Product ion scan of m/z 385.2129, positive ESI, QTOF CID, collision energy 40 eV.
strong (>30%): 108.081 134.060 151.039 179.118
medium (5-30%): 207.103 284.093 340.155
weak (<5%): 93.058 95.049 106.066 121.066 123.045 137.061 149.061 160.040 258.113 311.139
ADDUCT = [M+H]+
NEUTRAL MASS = 384.2049
PRECURSOR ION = C22H29N2O4+
FRAGMENTS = 179.118 C10H15N2O+; 151.039 C8H7O3+; 134.060 C8H8NO+
FORMULA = C22H28N2O4
RDBE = 10
GROUPS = amide; methoxy; benzene ring
SMILES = CCNC(=O)c1ccc(C)c(NC(=O)c2ccc(OC)cc2OCC(C)C)c1
